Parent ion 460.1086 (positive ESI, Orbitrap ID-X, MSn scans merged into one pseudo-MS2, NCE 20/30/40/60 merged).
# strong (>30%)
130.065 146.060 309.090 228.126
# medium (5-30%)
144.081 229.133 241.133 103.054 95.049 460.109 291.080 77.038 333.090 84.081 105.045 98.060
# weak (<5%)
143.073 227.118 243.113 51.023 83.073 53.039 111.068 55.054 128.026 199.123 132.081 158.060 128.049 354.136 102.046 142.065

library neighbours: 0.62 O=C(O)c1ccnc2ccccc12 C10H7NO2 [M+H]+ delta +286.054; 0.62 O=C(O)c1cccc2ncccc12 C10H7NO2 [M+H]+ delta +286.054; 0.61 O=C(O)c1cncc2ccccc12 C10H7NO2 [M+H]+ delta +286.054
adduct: [M+H]+
candidate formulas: C22H22ClN3O4S (-1.4 ppm), C23H17N5O4S (+2.6 ppm), C14H29Cl2FNO8P (+4.7 ppm); 167 CHNOPSFCl formulas within 5 ppm
formula: C22H22ClN3O4S
diagnostic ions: 77.038 = phenyl
smiles: O=C(CS(=O)(=O)c1cn(CC(=O)N2CCCC2)c2ccccc12)Nc1cccc(Cl)c1
